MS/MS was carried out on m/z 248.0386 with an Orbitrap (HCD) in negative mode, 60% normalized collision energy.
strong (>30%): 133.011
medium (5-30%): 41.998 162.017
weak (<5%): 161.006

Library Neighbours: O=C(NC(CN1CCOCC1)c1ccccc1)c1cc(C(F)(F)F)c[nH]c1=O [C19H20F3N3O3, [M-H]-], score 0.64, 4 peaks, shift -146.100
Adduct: [M-H]-
Formula: C12H11NO3S
Fragments: 133.011 C8H5S-; 41.998 CNO-
Rdbe: 8
Smiles: OC(=O)C(C)NC(=O)c1ccc2sccc2c1
